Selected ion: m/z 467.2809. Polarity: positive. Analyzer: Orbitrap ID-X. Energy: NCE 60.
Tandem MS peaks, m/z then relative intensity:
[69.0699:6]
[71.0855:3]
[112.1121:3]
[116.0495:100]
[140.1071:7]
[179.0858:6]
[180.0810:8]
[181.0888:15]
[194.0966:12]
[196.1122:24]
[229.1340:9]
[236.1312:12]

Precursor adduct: [M+H]+. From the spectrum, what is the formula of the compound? C30H34N4O. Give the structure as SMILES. N#Cc1ccc(CNC(=O)CCCCCN2CCN(c3ccccc3-c3ccccc3)CC2)cc1. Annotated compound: 4-(1,1'-Biphenyl)-2-yl-N-((4-cyanophenyl)methyl)-1-piperazinehexanamide.
